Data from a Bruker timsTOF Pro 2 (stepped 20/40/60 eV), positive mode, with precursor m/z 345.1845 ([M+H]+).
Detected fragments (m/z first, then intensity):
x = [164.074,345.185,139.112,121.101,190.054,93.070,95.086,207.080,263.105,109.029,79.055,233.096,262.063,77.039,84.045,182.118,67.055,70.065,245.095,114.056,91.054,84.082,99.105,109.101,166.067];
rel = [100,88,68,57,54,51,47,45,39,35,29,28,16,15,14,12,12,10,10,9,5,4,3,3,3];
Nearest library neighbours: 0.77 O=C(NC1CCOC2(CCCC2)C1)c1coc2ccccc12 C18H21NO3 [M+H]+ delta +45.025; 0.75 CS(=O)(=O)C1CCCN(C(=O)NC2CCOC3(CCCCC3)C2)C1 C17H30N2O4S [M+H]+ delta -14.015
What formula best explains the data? C16H28N2O4S
Peak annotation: 164.074 C6H14NO2S+, 139.112 C9H15O+, 121.101 C9H13+
In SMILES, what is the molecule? C1CCCC12CC(NC(=O)N1CC(C)S(=O)(=O)C(C)C1)CCO2
